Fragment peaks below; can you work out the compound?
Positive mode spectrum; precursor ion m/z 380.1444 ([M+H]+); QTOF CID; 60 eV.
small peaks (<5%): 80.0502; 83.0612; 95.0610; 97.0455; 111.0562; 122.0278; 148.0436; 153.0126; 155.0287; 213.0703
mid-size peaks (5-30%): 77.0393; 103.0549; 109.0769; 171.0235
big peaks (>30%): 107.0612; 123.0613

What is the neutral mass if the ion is [M+H]+? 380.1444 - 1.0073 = 379.1371 Da.
Mass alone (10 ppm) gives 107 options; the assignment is C18H22FN3O3S, error +1.4 ppm, RDBE 9.
Interpreting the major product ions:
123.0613 C8H8F+, loss of C10H15N3O3S
97.0455 C6H6F+, loss of C12H17N3O3S
Result: 4-[2-(2-fluoro-5-methylphenyl)acetyl]-3-(1-methyl-1H-pyrazol-4-yl)-1lambda6,4-thiazepane-1,1-dione | C18H22FN3O3S | Cc1ccc(F)c(CC(=O)N2CCCS(=O)(=O)CC2c2cnn(C)c2)c1
